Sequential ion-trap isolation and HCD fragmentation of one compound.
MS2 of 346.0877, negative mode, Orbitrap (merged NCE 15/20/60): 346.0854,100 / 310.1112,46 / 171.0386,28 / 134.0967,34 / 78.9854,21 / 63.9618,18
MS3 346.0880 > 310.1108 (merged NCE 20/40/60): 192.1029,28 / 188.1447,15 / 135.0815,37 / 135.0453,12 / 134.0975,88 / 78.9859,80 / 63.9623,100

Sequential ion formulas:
C15H21ClNO4S- -(ClH)-> C15H20NO4S-
1. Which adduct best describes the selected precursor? [M+Cl]-
2. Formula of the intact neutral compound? C15H21NO4S
3. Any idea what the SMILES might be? CC(C)c1ccc(OCC(=O)NC2CCS(=O)(=O)C2)cc1
